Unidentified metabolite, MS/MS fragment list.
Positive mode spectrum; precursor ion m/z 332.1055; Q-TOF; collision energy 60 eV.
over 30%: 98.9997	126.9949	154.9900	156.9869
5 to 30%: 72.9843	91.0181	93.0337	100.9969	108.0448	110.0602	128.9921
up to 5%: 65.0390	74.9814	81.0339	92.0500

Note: [M+H]+ assumed; M = 332.1055 - 1.0073 = 331.0982 Da.
Accurate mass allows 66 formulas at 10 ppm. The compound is C18H18ClNO3 (+2.1 ppm, 10 rings plus double bonds).
My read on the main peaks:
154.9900 C7H4ClO2+, loss of C11H15NO
126.9949 C6H4ClO+, loss of C12H15NO2
110.0602 C6H8NO+, loss of C12H11ClO2
108.0448 C6H6NO+, loss of C12H13ClO2
98.9997 C5H4Cl+, loss of C13H15NO3
93.0337 C6H5O+, loss of C12H14ClNO2
91.0181 C6H3O+, loss of C12H16ClNO2
Fragment-to-structure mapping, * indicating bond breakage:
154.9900 *C(=O)c1ccc(O)c(Cl)c1
126.9949 *c1ccc(O)c(Cl)c1
110.0602 *Nc1ccc(O*)cc1
108.0448 *Nc1ccc(O*)cc1
Taken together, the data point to 3-chloro-N-[4-(cyclopentyloxy)phenyl]-4-hydroxybenzamide (C18H18ClNO3; O=C(Nc1ccc(OC2CCCC2)cc1)c1ccc(O)c(Cl)c1).
